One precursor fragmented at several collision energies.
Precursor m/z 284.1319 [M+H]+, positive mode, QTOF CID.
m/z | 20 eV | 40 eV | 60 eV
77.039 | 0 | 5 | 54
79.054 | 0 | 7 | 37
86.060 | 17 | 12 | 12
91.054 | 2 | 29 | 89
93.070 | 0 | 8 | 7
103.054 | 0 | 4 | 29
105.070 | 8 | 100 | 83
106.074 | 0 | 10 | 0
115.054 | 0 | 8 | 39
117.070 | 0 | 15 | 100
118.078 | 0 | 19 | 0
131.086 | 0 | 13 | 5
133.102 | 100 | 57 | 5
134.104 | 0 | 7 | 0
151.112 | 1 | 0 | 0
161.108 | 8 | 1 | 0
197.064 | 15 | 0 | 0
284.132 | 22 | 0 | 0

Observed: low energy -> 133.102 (C10H13+) base peak; high energy -> 117.070 (C9H9+) base peak.
1. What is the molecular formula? C14H21NO3S
2. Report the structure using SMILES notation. Cc1ccc(C(C)C)cc1S(=O)(=O)N1CCOCC1
3. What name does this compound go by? 4-[2-methyl-5-(propan-2-yl)benzenesulfonyl]morpholine
